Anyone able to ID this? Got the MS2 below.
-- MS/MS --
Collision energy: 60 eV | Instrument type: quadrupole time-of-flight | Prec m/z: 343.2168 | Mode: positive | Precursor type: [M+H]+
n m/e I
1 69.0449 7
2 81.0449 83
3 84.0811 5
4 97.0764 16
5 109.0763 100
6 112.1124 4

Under [M+H]+, neutral M equals 343.2168 - 1.0073 = 342.2095 Da.
The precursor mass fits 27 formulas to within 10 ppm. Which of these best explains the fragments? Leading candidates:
C24H26N2 -0.2 ppm, 100%
C14H24F2N8 +0.9 ppm, 100%
C16H30N4O2S +1.7 ppm, 100%
Tied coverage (C16H30N4O2S / C24H26N2). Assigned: C16H30N4O2S | +1.7 ppm | RDBE 4
Sub-formulas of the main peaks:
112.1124 C7H14N+, loss of C9H17N3O2S
109.0763 C6H9N2+, loss of C10H22N2O2S
97.0764 C5H9N2+, loss of C11H22N2O2S
84.0811 C5H10N+, loss of C11H21N3O2S; tetrahydropyridinium (piperidine type)
81.0449 C4H5N2+, loss of C12H26N2O2S
69.0449 C3H5N2+, loss of C13H26N2O2S
Substructure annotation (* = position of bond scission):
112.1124 *C1CCN(*)CC1CC
109.0763 *Cc1nccn1CC
97.0764 *c1nccn1CC
69.0449 *c1nccn1*
So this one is 3-ethyl-N-[(1-ethyl-1H-imidazol-2-yl)methyl]-1-(propane-2-sulfonyl)piperidin-4-amine, C16H30N4O2S, with SMILES CCC1CN(S(=O)(=O)C(C)C)CCC1NCc1nccn1CC.
